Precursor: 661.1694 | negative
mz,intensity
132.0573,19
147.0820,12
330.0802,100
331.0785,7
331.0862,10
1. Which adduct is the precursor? [2M-H]-
2. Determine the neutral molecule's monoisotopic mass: 331.0878
3. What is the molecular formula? C17H17NO4S
4. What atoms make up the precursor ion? C34H33N2O8S2-
5. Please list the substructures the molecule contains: carboxylic acid, lactam, methoxy, benzene ring, thiophene
6. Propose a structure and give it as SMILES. c1(C2C(C(=O)O)CC(=O)N2Cc2ccsc2)ccc(OC)cc1
7. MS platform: Bruker timsTOF Pro 2
8. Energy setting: 40 eV
9. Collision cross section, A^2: 251.4
